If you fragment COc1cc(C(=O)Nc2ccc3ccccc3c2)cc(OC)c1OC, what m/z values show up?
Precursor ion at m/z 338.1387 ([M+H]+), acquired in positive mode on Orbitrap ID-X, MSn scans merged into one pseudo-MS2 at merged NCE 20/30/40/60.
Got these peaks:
195.0650 (100)[C10H11O4+] 53.0385 (24) 338.1383 (24)[C20H20NO4+] 81.0334 (21) 152.0466 (14)[C8H8O3+] 167.0701 (13)[C9H11O3+] 95.0490 (10) 79.0541 (9) 77.0384 (9)[C6H5+] 139.0752 (9)[C8H11O2+] 96.0568 (8) 124.0517 (8)[C7H8O2+] 122.0361 (7)[C7H6O2+] 137.0232 (7) 169.0859 (6)[C9H13O3+]
